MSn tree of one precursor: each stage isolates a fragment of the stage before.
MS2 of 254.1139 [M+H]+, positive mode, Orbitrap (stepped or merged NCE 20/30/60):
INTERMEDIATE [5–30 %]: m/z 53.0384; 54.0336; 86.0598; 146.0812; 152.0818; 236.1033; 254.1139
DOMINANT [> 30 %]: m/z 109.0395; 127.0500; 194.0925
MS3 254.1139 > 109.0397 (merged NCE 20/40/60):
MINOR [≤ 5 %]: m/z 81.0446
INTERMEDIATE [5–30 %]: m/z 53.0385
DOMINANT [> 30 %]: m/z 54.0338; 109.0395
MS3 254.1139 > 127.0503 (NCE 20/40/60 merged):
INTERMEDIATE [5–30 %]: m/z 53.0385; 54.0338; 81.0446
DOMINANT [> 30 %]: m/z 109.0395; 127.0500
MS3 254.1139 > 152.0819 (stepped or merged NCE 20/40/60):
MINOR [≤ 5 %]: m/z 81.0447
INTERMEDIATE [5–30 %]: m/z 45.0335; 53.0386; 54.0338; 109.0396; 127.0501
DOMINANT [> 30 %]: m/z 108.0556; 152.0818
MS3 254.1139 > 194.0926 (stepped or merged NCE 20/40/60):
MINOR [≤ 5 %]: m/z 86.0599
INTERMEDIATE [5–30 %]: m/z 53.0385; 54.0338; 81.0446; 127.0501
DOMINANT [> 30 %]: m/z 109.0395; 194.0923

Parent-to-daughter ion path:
C11H16N3O4+ -(C6H11NO3)-> C5H5N2O+
C11H16N3O4+ -(C4H6O3)-> C7H10N3O+
C11H16N3O4+ -(C2H4O2)-> C9H12N3O2+
1. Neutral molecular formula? C11H15N3O4
2. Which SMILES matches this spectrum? Cc1cn[nH]c1C(=O)N1CCOCC1CC(=O)O
